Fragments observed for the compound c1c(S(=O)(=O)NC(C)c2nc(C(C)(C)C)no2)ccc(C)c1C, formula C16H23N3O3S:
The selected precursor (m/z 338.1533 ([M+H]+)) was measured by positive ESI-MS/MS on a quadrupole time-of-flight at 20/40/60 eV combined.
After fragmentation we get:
strong (>30%): 105.071 [C8H9+] 169.032 [C8H9O2S+] 212.075 [C10H14NO2S+] 338.154 [C16H24N3O3S+]
medium (5-30%): 77.040 [C6H5+] 79.055 103.055 [C8H7+] 127.088 [C6H11N2O+] 282.092 [C12H16N3O3S+]
weak (<5%): 123.081 133.077 [C8H9N2+] 320.143 [C16H22N3O2S+]
Ion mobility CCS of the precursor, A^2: 181.8
